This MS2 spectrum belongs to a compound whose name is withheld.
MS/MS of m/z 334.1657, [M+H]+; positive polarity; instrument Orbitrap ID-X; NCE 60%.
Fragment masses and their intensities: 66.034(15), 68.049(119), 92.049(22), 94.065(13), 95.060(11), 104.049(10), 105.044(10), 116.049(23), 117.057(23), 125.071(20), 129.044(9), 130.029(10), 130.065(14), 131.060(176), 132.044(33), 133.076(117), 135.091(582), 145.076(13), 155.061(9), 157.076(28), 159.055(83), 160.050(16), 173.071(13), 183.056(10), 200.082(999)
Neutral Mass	333.1590
Precursor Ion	C19H20N5O+
Fragments	200.082 C11H10N3O+, 135.091 C8H11N2+, 131.060 C8H7N2+
Formula	C19H19N5O
Rdbe	13
Groups	amide, benzene ring, pyrazole, pyrimidine
Smiles	Cc1cc(C(=O)Nc2cc(C)nn2-c2ccccc2)nc(C2CC2)n1
